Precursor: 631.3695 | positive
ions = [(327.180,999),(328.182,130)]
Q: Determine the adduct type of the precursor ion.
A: [2M+Na]+
Q: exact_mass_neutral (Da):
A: 304.1899
Q: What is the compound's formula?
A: C16H24N4O2
Q: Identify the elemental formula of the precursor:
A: C32H48N8NaO4+
Q: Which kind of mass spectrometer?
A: Bruker timsTOF Pro 2
Q: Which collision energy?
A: 40 eV
Q: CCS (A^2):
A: 255.6
